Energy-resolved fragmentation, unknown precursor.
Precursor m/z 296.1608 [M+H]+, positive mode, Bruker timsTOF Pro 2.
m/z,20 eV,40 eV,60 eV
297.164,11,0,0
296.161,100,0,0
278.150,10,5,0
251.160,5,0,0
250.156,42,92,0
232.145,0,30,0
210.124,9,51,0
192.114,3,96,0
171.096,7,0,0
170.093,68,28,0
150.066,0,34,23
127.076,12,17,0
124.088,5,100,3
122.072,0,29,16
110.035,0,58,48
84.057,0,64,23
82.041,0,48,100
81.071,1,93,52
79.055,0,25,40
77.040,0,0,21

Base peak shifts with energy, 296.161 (C14H22N3O4+) first, then 82.041 (C3H4N3+) at the top of the ramp.
Formula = C14H21N3O4
Smiles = CC1CC(C(=O)Nc2cnn(C(C)(C)C(=O)O)c2)CCO1
